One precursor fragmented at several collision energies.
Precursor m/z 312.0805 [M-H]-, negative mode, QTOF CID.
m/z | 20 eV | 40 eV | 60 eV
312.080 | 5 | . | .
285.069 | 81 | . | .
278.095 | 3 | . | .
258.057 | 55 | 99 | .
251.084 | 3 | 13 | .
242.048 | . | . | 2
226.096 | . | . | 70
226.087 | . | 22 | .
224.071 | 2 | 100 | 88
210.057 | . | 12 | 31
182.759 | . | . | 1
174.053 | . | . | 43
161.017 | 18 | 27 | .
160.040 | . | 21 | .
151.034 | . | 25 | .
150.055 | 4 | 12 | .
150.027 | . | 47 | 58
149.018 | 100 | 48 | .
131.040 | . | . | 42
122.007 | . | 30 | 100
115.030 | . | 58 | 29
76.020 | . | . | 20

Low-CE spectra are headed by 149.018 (C7H5N2S-); high-CE spectra are headed by 122.007 (C6H4NS-).
1. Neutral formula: C16H15N3O2S
2. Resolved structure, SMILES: Cc1ccc(C(=O)N2CCc3c(sc(N)c3C#N)C2)cc1O
